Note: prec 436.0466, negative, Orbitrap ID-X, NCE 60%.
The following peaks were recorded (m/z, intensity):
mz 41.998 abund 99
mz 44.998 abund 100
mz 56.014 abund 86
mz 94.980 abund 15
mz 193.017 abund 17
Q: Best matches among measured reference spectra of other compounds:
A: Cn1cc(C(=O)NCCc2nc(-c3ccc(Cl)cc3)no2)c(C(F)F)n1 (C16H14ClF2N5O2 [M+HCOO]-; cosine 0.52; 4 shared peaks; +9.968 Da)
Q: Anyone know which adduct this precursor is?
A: [M+HCOO]-
Q: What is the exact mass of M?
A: 391.0490
Q: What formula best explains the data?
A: C18H15Cl2N3O3
Q: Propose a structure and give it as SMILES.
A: COc1cc(C(=O)NCCc2nc(-c3cccc(Cl)c3)no2)ccc1Cl
Q: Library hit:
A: 4-chloro-N-{2-[3-(3-chlorophenyl)-1,2,4-oxadiazol-5-yl]ethyl}-3-methoxybenzamide
